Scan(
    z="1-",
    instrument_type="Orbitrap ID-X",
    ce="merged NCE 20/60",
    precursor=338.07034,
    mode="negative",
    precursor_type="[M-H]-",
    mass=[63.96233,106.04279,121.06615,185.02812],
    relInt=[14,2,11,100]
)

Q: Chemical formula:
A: C15H17NO6S
Q: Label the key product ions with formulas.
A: 185.02812 C8H9O3S-; 121.06615 C8H9O-; 63.96233 O2S-
Q: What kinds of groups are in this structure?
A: carboxylic acid, methoxy, sulfonamide, benzene ring, furan
Q: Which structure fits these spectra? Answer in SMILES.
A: COc1ccc(S(=O)(=O)N(C)Cc2ccco2)c(CC(=O)O)c1
